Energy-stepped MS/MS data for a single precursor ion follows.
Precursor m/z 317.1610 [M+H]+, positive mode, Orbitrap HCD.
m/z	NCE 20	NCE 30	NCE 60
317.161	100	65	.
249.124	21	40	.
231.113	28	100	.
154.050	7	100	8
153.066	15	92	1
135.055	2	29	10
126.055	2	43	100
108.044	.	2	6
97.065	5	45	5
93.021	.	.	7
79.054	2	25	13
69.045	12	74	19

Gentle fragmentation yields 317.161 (C16H21N4O3+) as the main ion, while stronger fragmentation makes 126.055 (C6H8NO2+) the main ion.
1. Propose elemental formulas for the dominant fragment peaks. 249.124 C13H17N2O3+; 231.113 C13H15N2O2+; 153.066 C7H9N2O2+; 135.055 C7H7N2O+; 126.055 C6H8NO2+; 97.065 C6H9O+; 79.054 C6H7+; 69.045 C3H5N2+
2. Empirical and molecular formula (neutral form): C16H20N4O3
3. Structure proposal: COc1cccc(C(=O)NC2CC(Cn3ccnc3)CC2O)n1
4. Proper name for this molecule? rac-N-[(1R,2R)-2-hydroxy-4-[(1H-imidazol-1-yl)methyl]cyclopentyl]-6-methoxypyridine-2-carboxamide
